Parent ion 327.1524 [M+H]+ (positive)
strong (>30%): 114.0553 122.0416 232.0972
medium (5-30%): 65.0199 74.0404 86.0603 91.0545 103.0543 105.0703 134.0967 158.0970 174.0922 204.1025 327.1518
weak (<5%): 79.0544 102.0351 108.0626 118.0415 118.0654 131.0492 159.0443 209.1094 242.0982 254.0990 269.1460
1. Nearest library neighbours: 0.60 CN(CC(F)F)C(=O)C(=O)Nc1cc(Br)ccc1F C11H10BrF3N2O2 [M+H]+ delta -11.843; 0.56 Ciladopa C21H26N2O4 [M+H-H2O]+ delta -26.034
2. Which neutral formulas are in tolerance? C16H20F2N2O3 (+2.8 ppm), C17H27O2PS (-5.6 ppm), C12H27N2O4PS (+6.8 ppm), C15H28ClFO2S (-9.6 ppm); 44 CHNOPSFCl formulas within 10 ppm
3. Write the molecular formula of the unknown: C16H20F2N2O3
4. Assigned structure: CCN1C(=O)COC(C(=O)N(C)CC(F)F)C1c1ccccc1
5. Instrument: Bruker timsTOF Pro 2
6. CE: 20/40/60 eV combined
7. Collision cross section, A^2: 171.4
